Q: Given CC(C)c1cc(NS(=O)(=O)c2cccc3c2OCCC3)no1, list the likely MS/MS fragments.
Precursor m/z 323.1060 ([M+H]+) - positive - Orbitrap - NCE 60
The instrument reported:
105.033 (100, C7H5O+), 105.069 (66, C8H9+), 79.054 (25, C6H7+), 103.054 (19, C8H7+), 121.064 (11, C8H9O+), 95.049 (10, C6H7O+), 149.059 (9), 77.038 (5, C6H5+), 93.070 (4, C7H9+), 91.054 (3, C7H7+), 133.064 (2, C9H9O+)
